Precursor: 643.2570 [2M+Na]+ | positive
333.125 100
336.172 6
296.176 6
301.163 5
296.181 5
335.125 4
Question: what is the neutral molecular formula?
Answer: C15H22N2O3S
Question: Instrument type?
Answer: Bruker timsTOF Pro 2
Question: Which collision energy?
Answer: 20 eV
Question: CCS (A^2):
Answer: 238.6
